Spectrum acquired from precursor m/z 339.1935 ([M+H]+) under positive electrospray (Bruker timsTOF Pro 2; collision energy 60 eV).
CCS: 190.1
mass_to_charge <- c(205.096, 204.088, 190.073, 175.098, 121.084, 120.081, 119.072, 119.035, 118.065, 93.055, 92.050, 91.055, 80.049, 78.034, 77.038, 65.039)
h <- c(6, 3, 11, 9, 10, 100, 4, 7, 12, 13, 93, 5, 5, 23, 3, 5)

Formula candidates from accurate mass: C17H26F4O2 (-2.0 ppm), C18H22N6O (+2.1 ppm), C10H26N8O3S (+4.0 ppm), C20H31ClS (+8.1 ppm), C17H29F3OS (-8.6 ppm); 35 CHNOPSFCl formulas within 10 ppm
What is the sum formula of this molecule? C18H22N6O
Annotate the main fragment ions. 205.096 C9H11N5O+, 175.098 C9H11N4+, 120.081 C8H10N+, 119.035 C5H3N4+, 118.065 C8H8N+, 92.050 C6H6N+, 80.049 C5H6N+, 78.034 C5H4N+
Determine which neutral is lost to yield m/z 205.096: C9H12N
Functional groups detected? amide; pyridine; pyrimidine
Suggested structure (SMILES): CCC(NC(=O)c1cc(C(C)(C)C)n2ncnc2n1)c1ccccn1
